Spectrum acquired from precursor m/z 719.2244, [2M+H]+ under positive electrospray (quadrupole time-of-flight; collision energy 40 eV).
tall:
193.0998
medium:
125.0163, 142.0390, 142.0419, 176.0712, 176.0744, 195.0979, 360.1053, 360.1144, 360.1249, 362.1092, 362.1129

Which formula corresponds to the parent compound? C15H22ClN3O3S
Which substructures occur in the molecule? sulfonamide; urea; benzene ring; piperidine; aryl chloride
Which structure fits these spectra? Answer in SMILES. CCS(=O)(=O)N1CCC(NC(=O)NCc2ccccc2Cl)CC1
Name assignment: 1-[(2-chlorophenyl)methyl]-3-[1-(ethanesulfonyl)piperidin-4-yl]urea
